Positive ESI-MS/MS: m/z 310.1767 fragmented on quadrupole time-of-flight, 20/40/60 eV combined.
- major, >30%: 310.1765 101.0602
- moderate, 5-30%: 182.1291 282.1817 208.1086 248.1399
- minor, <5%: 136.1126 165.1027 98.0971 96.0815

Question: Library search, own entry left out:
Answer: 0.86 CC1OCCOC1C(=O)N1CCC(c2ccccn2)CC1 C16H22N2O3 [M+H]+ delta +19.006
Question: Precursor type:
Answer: [M+H]+
Question: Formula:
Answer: C15H23N3O4
Question: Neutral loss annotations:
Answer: CO (carbon monoxide) to 282.1817
Question: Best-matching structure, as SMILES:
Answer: Cc1noc(C2(C)CCN(C(=O)C3OCCOC3C)CC2)n1
